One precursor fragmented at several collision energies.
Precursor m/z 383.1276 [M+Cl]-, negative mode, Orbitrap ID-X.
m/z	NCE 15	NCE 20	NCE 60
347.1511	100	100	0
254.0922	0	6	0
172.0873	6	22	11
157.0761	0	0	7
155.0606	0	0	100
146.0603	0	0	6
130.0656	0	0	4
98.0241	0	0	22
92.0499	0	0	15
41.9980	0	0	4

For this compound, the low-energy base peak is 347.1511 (C20H19N4O2-) and the high-energy base peak is 155.0606 (C10H7N2-).
Fragments	347.1511 C20H19N4O2-; 172.0873 C10H10N3-; 155.0606 C10H7N2-; 98.0241 C4H4NO2-; 92.0499 C6H6N-
Formula	C20H20N4O2
Smiles	Cc1[nH]c2ccccc2c1C=NNC(=O)CCC(=O)Nc1ccccc1
